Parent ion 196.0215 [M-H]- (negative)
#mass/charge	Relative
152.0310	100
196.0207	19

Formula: C9H5F2NO2
Fragments: 152.0310 C8H4F2N-
Neutral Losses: CO2 (carbon dioxide) to 152.0310
Rdbe: 7
Groups: carboxylic acid, benzene ring, indole, aryl fluoride
Smiles: O=C(O)c1cc2c(F)c(F)ccc2[nH]1
Name: 4,5-DIFLUORO-1H-INDOLE-2-CARBOXYLIC ACID
Instrument: Orbitrap ID-X
Collision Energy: 15% (normalized)
